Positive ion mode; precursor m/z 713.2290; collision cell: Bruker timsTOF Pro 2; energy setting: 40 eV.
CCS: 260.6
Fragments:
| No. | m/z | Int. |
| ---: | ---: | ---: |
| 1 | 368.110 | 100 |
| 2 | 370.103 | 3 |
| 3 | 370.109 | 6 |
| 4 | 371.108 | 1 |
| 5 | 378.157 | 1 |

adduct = [2M+Na]+
formula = C16H21F2NO3S
precursor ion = C32H42F4N2NaO6S2+
fragments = 368.110 C16H21F2NNaO3S+
